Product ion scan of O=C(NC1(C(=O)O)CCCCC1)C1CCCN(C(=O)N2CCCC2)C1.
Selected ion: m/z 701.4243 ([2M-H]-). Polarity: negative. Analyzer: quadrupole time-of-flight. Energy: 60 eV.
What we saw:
142.0867 (29, C7H12NO2-), 180.1384 (20, C11H18NO-), 350.2088 (100, C18H28N3O4-)
